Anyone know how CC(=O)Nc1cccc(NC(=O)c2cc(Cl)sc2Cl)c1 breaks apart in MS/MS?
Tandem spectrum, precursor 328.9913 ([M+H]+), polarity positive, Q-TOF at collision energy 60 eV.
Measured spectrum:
65.039  5,
80.049  3,
92.049  15 <C6H6N+>,
93.033  4,
106.945  86,
110.060  6,
115.948  9 <C4HClS+>,
144.952  4 <C5H2ClOS+>,
150.918  55 <C4HCl2S+>,
178.913  100 <C5HCl2OS+>,
216.035  8 <C11H8N2OS+>
